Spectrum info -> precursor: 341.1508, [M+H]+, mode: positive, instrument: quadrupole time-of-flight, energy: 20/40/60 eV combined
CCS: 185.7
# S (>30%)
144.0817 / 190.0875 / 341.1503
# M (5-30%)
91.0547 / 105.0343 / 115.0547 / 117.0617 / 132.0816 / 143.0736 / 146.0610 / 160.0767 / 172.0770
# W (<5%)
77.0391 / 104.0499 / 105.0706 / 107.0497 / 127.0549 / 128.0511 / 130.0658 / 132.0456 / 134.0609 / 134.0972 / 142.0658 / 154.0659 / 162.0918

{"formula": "C19H20N2O4", "smiles": "c1(C(=O)NCc2ccc(C(=O)O)cc2)ccccc1N1CCOCC1"}
